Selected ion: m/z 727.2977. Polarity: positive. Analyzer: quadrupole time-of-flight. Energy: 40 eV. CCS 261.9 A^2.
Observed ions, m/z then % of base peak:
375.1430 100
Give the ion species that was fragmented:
[2M+Na]+
Theoretical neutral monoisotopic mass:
352.1535
MolecularFormula:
C19H20N4O3
What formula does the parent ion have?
C38H40N8NaO6+
